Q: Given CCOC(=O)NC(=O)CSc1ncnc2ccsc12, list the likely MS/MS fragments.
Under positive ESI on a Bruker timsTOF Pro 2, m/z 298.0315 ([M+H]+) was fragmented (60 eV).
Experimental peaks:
strong (>30%): 135.0019 137.0176 141.9786 153.9791
medium (5-30%): 102.0194 110.0067 126.9677 140.9710 150.0258 167.9816 168.9894 180.9899
Ion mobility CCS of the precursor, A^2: 167.6
